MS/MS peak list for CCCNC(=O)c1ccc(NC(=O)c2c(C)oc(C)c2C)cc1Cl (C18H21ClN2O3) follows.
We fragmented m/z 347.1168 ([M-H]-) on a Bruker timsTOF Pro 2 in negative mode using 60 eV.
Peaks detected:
251.059:3; 211.063:3; 175.087:29; 158.062:3; 132.033:16; 126.011:15; 117.024:3; 109.065:4; 107.053:2; 92.051:11; 90.035:100
Collision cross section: 193.2
